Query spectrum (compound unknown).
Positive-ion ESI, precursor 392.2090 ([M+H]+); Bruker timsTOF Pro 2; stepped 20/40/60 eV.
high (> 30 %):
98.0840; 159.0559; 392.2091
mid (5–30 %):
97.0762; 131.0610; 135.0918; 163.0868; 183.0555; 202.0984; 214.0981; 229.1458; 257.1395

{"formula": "C22H25N5O2", "name": "N-(2-methylphenyl)-2-[4-({4-oxo-4H-pyrido[1,2-a]pyrimidin-2-yl}methyl)piperazin-1-yl]acetamide", "smiles": "Cc1ccccc1NC(=O)CN1CCN(Cc2cc(=O)n3ccccc3n2)CC1"}
